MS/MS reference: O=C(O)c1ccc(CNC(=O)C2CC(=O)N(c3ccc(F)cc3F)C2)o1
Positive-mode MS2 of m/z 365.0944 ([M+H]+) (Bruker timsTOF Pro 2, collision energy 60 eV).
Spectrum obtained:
79.018 24 C5H3O+
95.030 22
97.029 19 C5H5O2+
114.028 6 C6H4F2+
122.041 5 C7H5FN+
125.024 37 C6H5O3+
140.031 12 C7H4F2N+
142.047 100 C7H6F2N+
CCS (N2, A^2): 173.2
